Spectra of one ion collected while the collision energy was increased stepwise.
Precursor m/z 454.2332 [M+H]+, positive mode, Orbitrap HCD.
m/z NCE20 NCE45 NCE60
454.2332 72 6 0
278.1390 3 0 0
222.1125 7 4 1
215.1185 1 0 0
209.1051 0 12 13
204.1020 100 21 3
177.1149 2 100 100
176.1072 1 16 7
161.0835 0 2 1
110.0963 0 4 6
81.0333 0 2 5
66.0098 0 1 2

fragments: 177.1149 C11H15NO+; 176.1072 C11H14NO+
formula: C25H31N3O5
class: Azoles
name: Cenerimod
smiles: CCc1cc(-c2noc(-c3cc(OC)nc(C4CCCC4)c3)n2)cc(C)c1OCC(O)CO
